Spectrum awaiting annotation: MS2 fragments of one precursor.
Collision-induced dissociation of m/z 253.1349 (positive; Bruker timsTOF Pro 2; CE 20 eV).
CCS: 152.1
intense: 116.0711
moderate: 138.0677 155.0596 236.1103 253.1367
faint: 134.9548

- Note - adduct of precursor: [M+H]+
- What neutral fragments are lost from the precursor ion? H3N (ammonia) to 236.1103
- Deduce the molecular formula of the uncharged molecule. C13H17FN2O2
- Annotation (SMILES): COCC(=O)N1CCNCC1c1cccc(F)c1
